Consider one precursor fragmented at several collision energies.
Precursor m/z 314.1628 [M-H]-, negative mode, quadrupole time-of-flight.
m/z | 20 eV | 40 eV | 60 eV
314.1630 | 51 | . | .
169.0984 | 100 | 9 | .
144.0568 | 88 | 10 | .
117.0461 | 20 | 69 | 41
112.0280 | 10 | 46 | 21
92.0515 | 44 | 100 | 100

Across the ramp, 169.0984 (C8H13N2O2-) is the base peak at the low end and 92.0515 (C6H6N-) at the high end.
{"fragments": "169.0984 C8H13N2O2-; 144.0568 C8H6N3-; 117.0461 C7H5N2-; 92.0515 C6H6N-", "formula": "C16H21N5O2", "smiles": "C(C)(C)CC(NC(=O)c1cnn(-c2ccccc2)n1)C(=O)NC"}
